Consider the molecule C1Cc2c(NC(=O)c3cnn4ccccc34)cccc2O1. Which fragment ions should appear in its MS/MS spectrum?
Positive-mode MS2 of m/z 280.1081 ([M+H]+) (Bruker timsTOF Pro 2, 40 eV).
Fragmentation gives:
**+, ≤ 5 %** 90.0344, 92.0500
**++, 5–30 %** 117.0452, 119.0608
**+++, > 30 %** 145.0403
